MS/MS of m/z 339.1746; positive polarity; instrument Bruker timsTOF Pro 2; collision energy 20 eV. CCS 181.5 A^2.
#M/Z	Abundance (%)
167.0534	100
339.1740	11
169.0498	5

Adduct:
[M+H]+
Neutral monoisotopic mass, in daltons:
338.1664
Suggest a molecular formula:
C17H26N2O3S
What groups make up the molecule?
methoxy, urea, thioether, benzene ring
Structure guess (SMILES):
COc1cc(CN(C)C(=O)NCCC2CCCO2)ccc1SC
